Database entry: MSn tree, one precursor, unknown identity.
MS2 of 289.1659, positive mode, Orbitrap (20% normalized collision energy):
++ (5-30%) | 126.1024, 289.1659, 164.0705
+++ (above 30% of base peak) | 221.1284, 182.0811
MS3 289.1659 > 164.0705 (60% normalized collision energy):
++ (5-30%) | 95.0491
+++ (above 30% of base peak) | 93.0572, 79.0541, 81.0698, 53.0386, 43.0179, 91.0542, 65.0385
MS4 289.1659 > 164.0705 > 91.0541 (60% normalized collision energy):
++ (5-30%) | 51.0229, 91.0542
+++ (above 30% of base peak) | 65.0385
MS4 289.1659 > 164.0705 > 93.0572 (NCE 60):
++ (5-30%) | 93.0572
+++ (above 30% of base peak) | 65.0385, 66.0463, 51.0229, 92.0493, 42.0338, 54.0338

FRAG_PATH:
C15H21N4O2+ -(C6H11N3)-> C9H10NO2+ -(C3H3O2)-> C6H7N+
adduct	[M+H]+
formula	C15H20N4O2
smiles	CCc1[nH]c(=O)c(C(=O)N(C)CCn2cccn2)cc1C
